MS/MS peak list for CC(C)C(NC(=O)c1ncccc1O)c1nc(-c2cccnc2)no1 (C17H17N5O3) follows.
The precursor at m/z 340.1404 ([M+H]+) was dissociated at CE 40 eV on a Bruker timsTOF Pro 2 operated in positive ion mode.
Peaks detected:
|mz|rel. int.|
|:-:|:-:|
|72.0811|77|
|94.0295|75|
|105.0456|94|
|108.0811|7|
|120.0566|24|
|121.0404|19|
|122.0248|54|
|148.0513|100|
|162.1274|6|
|165.0670|7|
|175.0875|31|
|176.0695|8|
|193.0975|29|
|202.0982|10|
|219.1249|62|
|245.1034|19|
